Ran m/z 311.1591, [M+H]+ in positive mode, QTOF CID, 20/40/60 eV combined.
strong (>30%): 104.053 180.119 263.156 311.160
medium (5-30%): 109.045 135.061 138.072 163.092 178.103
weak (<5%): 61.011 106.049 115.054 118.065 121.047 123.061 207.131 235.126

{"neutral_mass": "310.1515", "precursor_ion": "C16H24FN2OS+", "neutral_losses": "CH4S (methanethiol) to 263.156", "diagnostic_ions": "109.045 = fluorobenzyl", "formula": "C16H23FN2OS", "groups": "amide, primary amine, thioether, benzene ring, pyrrolidine, aryl fluoride", "smiles": "CC1CC(c2ccc(F)cc2)CN1C(=O)C(N)CCSC"}
